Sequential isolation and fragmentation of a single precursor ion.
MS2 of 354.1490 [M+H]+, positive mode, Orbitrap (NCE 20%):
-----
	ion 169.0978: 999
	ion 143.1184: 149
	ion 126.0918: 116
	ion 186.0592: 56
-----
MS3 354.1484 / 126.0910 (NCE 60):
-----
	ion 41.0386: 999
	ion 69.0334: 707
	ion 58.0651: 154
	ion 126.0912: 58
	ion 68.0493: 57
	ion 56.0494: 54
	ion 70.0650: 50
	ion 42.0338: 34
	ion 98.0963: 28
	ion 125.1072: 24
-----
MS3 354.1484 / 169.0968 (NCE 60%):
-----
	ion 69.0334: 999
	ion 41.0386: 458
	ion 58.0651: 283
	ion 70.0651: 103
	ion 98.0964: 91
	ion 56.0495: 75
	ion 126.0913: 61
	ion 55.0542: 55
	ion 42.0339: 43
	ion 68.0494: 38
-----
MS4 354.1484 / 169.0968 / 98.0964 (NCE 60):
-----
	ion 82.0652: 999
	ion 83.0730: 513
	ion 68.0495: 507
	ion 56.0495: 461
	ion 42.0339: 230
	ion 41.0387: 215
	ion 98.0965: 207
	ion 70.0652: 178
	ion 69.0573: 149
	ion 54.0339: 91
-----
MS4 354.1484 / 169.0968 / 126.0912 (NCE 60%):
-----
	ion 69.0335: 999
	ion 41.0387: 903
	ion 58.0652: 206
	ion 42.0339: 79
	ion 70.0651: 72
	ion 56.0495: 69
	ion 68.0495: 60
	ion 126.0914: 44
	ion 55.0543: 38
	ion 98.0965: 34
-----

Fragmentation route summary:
C16H24N3O4S+, minus C9H12N2O3S gives C7H12NO+
C16H24N3O4S+, minus C8H11NO2S gives C8H13N2O2+, minus C2HNO2 gives C6H12N+
C16H24N3O4S+, minus C8H11NO2S gives C8H13N2O2+, minus CHNO gives C7H12NO+
FORMULA	C16H23N3O4S
NAME	1-[(4-methanesulfonylphenyl)methyl]-3-[1-(2-oxopyrrolidin-1-yl)propan-2-yl]urea
SMILES	CC(CN1CCCC1=O)NC(=O)NCc1ccc(S(C)(=O)=O)cc1
